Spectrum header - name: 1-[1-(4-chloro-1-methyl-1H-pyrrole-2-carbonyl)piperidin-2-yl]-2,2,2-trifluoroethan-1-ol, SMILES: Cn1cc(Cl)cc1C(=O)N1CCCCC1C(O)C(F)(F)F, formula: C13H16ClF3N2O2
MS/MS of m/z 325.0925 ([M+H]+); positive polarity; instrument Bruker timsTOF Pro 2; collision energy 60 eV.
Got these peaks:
30-100%: 142.006, 127.036 [C4H6F3O+], 114.012, 109.046 [C4H7F2O+], 87.001, 78.035
5-30%: 129.052 [C4H8F3O+], 111.995, 85.046, 83.030 [C2H5F2O+]
0-5%: 149.058 [C7H8F3+], 77.039
